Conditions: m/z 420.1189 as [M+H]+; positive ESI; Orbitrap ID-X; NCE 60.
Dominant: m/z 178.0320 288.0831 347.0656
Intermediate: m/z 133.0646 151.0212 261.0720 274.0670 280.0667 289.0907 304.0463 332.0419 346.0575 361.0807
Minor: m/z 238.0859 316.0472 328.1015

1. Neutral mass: 419.1115
2. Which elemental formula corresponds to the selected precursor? C20H20F2N3O3S+
3. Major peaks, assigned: 361.0807 C18H15F2N2O2S+, 347.0656 C17H13F2N2O2S+, 332.0419 C19H9FN2OS+, 316.0472 C16H10F2N2OS+, 304.0463 C18H9FN2S+
4. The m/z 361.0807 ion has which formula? C18H15F2N2O2S+
5. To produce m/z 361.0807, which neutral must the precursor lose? C2H5NO
6. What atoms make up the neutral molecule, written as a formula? C20H19F2N3O3S
7. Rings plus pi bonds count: 12
8. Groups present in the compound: amide, methoxy, thioether, benzene ring, imidazole
9. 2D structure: CNC(=O)CSc1ncc(-c2ccc(OC)cc2)n1-c1ccc(OC(F)F)cc1
